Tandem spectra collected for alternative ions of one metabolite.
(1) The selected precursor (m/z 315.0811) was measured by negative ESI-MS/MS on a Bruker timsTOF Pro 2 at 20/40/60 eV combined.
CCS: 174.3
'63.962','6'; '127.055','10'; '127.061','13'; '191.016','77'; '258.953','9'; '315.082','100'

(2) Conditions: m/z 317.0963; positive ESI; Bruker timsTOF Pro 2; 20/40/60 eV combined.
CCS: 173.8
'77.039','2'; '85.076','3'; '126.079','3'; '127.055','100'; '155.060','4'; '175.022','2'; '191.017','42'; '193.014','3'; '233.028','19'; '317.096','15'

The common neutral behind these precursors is 316.0884 from 315.0811 as [M-H]-; 316.0890 from 317.0963 as [M+H]+.
FORMULA	C16H16N2O3S
FRAGMENTS	from the [M-H]- precursor, 191.016 C10H7O2S-, 63.962 O2S-
SMILES	CC(C)c1noc(CS(=O)(=O)c2ccc3ccccc3c2)n1
